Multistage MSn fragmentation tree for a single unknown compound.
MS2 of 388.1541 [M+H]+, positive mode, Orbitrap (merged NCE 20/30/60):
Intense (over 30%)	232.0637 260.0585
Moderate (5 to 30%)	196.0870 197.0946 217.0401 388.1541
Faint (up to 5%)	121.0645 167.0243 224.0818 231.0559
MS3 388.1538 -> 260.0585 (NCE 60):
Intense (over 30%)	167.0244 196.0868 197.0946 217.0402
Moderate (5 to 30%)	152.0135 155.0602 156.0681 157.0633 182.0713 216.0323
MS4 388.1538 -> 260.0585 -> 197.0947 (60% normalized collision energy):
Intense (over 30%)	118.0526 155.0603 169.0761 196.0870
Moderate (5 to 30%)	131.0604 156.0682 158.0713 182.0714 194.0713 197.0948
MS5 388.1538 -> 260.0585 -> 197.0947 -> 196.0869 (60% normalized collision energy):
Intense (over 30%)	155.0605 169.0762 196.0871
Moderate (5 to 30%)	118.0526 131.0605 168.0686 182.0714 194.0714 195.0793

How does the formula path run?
C19H23ClN5O2+ -(C6H12N2O)-> C13H11ClN3O+ -(CClO)-> C12H11N3+ -(H)-> C12H10N3+
formula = C19H22ClN5O2
smiles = Cc1cc(C)nc(Nc2ccc(Cl)c(C(=O)N(C)C3CCN(C)C3=O)c2)n1
